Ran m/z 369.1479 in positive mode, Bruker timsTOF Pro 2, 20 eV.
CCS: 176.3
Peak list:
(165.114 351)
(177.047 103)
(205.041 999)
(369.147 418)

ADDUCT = [M+H]+
FORMULA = C18H17FN6O2
SMILES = O=C(Cn1cnc2cccc(F)c2c1=O)N1CCN(c2ncccn2)CC1
